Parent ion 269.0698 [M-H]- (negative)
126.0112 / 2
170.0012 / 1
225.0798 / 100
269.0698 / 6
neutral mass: 270.0771
formula: C12H15ClN2O3
fragments: 225.0798 C11H14ClN2O-
smiles: CC(C)(C)NC(=O)Nc1ccc(Cl)c(C(=O)O)c1
instrument: Orbitrap ID-X
collision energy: NCE 15
